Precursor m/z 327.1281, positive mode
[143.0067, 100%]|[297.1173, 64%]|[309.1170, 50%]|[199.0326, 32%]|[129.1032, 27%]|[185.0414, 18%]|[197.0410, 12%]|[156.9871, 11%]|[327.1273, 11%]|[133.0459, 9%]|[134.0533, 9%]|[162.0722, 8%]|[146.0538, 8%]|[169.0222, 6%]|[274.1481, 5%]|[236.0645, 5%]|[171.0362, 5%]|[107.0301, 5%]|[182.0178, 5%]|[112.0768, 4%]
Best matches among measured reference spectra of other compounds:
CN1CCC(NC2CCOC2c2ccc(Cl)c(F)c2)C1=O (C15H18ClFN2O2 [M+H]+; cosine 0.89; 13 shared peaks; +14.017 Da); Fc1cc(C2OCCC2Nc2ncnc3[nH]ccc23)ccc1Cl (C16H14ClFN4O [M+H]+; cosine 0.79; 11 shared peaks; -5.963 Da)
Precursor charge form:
[M+H]+
Exact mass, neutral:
326.1197
Possible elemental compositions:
C18H24Cl2O (+1.2 ppm), C16H20ClFN2O2 (+3.3 ppm), C16H23ClN2OS (-3.5 ppm), C12H24FN2O3PS (-6.5 ppm), C11H23ClN4O3S (+8.8 ppm); 54 CHNOPSFCl formulas within 10 ppm
Which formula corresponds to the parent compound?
C16H20ClFN2O2
Which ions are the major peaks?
309.1170 C16H19ClFN2O+; 297.1173 C15H19ClFN2O+; 199.0326 C10H9ClFO+; 156.9871 C7H3ClFO+; 143.0067 C7H5ClF+; 134.0533 C9H7F+; 133.0459 C9H6F+; 129.1032 C6H13N2O+
Contained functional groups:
lactam, secondary amine, benzene ring, aryl fluoride, aryl chloride
What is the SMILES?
CCN1CCC(NC2CCOC2c2ccc(Cl)c(F)c2)C1=O
MS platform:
Bruker timsTOF Pro 2
CE:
20/40/60 eV combined
CCS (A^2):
178.4
